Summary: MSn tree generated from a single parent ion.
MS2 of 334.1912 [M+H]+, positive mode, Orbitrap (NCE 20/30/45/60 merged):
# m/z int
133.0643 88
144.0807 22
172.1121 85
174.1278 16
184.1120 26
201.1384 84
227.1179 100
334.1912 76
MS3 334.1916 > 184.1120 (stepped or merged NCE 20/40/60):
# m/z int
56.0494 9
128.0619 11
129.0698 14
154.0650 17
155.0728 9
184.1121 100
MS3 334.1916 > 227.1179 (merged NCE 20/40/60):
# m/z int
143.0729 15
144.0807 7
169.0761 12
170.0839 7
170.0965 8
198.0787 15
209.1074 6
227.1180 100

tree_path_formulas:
C21H24N3O+ -(C8H10N2O)-> C13H14N+
C21H24N3O+ -(C7H9N)-> C14H15N2O+
MolecularFormula: C21H23N3O
Canonical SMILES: C1c2cccc3c2c(cn3CC)CCN1C(=O)NCc1ccccc1
